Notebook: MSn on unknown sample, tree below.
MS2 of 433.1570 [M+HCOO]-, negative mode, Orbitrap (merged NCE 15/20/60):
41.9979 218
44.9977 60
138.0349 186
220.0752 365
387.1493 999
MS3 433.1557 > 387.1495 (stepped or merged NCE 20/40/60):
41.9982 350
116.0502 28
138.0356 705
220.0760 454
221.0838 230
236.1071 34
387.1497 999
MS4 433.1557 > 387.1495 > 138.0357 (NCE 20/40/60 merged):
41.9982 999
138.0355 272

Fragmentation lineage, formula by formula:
C25H22FN2O4- -(CH2O2)-> C24H20FN2O2- -(C17H15NO)-> C7H5FNO-
{"formula": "C24H21FN2O2", "smiles": "c1cc(C(CNC(=O)c2ccc(F)cc2)c2c[nH]c3ccccc23)ccc1OC"}
